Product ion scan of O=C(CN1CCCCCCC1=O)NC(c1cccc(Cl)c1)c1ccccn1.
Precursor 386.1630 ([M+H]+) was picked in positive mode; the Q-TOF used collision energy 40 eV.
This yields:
96.0814=0.02 "C6H10N+"
112.1128=0.30 "C7H14N+"
140.1080=1.00 "C8H14NO+"
167.0740=0.04 "C12H9N+"
168.1030=0.23 "C9H14NO2+"
202.0424=0.04 "C12H9ClN+"
CCS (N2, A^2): 193.0
